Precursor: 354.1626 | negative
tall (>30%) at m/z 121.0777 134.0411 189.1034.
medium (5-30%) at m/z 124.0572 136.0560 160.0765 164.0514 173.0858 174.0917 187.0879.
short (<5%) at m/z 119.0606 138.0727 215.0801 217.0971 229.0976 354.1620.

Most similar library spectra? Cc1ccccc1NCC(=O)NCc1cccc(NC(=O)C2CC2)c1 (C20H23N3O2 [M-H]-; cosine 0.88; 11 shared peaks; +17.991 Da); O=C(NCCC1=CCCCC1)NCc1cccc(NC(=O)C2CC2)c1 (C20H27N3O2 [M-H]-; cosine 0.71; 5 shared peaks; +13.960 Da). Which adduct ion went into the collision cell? [M-H]-. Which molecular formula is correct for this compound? C20H22FN3O2. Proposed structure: Cc1cc(F)ccc1NCC(=O)NCc1cccc(NC(=O)C2CC2)c1. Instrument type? Bruker timsTOF Pro 2. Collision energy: 40 eV. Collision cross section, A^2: 185.0.
